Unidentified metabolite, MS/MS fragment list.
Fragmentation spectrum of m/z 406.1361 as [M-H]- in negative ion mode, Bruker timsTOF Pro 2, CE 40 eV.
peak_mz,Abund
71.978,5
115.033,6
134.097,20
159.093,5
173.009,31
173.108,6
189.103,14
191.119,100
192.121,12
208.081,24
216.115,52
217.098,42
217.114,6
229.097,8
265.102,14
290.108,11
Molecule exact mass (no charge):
407.1450
Best-matching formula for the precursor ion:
C18H24N5O2S2-
Identify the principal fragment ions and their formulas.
217.098 C12H13N2O2-, 191.119 C11H15N2O-, 134.097 C9H12N-
Note: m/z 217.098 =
C12H13N2O2-
Neutral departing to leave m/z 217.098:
C6H11N3S2
Empirical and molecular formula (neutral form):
C18H25N5O2S2
Note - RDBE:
9
What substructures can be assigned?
amide, thioether, benzene ring
Molecular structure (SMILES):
Cc1cc(C)c(NC(=O)CNC(=O)CSc2nnc(NC(C)C)s2)c(C)c1
